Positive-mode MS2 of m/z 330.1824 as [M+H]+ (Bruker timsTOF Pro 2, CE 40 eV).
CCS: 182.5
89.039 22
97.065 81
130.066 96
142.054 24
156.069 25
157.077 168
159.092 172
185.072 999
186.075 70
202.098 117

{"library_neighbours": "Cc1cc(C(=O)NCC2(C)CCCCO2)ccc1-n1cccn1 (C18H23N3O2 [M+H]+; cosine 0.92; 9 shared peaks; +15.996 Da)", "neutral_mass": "329.1739", "formula": "C18H23N3O3", "fragments": "202.098 C11H12N3O+; 185.072 C11H9N2O+; 159.092 C10H11N2+; 157.077 C10H9N2+; 97.065 C6H9O+", "rdbe": "9", "groups": "amide, methoxy, benzene ring, pyrazole", "smiles": "COCC1(NC(=O)c2ccc(-n3cccn3)c(C)c2)CCOCC1"}
